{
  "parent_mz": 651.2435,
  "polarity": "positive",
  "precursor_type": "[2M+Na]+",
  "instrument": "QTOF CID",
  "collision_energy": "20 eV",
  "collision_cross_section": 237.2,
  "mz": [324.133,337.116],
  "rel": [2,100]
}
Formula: C17H18N2O4
Fragments: 337.116 C17H18N2NaO4+
